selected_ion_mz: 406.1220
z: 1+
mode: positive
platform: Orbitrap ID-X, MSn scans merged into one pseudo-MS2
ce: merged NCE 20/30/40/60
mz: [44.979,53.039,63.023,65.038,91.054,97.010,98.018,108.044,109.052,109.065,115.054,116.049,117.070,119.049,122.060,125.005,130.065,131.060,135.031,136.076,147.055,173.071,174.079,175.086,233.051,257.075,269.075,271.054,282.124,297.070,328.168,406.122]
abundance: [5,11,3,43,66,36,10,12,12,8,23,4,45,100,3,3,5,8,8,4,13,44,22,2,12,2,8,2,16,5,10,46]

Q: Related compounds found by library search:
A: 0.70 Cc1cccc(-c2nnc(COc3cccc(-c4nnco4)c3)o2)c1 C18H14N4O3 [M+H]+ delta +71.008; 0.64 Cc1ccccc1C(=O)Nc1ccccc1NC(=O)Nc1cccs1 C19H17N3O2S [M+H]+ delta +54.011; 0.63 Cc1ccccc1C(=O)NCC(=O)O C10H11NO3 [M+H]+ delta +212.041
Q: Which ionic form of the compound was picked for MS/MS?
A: [M+H]+
Q: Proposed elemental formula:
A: C22H19N3O3S
Q: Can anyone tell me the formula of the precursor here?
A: C22H20N3O3S+
Q: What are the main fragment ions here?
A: 173.071 C10H9N2O+, 119.049 C8H7O+, 97.010 C5H5S+, 91.054 C7H7+, 65.038 C5H5+
Q: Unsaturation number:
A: 15
Q: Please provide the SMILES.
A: Cc1ccccc1-c1nnc(COc2ccc(NC(=O)Cc3cccs3)cc2)o1
Q: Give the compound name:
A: N-(4-{[5-(2-METHYLPHENYL)-1,3,4-OXADIAZOL-2-YL]METHOXY}PHENYL)-2-(THIOPHEN-2-YL)ACETAMIDE
